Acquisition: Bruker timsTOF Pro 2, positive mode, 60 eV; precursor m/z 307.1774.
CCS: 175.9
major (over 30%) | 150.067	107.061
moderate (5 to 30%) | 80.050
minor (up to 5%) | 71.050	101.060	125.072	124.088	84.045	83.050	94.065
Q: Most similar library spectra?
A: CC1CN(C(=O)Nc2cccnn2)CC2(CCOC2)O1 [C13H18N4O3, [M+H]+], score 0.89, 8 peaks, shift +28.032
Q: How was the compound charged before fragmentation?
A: [M+H]+
Q: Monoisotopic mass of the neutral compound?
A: 306.1692
Q: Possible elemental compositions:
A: C13H27N2O4P (-2.4 ppm), C15H22N4O3 (+3.0 ppm), C15H30O2S2 (+4.6 ppm), C10H20F2N8O (-8.8 ppm); 16 CHNOPSFCl formulas within 10 ppm
Q: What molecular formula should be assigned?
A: C15H22N4O3
Q: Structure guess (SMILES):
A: Cc1cc(NC(=O)N2CC(C)OC3(CCOC3)C2)nnc1C
